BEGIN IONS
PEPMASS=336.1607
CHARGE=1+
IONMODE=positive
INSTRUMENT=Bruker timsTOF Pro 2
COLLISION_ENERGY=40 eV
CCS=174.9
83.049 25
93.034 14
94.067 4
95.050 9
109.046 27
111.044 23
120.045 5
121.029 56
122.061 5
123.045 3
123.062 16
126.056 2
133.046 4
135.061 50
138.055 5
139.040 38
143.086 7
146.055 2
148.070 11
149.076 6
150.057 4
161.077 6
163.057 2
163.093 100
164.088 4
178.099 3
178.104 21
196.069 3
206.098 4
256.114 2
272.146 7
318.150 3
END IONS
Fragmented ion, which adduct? [M+H]+. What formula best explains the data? C18H22FNO4. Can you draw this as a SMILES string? CC1CCN(C(=O)C2=CC(O)C(O)C(O)C2)C1c1cccc(F)c1.
